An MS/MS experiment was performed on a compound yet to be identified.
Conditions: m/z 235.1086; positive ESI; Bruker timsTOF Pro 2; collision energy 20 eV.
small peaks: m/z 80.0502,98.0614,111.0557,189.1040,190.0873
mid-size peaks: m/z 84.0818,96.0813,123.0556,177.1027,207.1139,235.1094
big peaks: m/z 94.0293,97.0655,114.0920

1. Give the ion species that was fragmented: [M+H-H2O]+
2. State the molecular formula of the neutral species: C12H16N2O4
3. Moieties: carboxylic acid; amide
4. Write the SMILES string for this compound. O=C(NCC1(C(=O)O)CCOCC1)c1ccc[nH]1
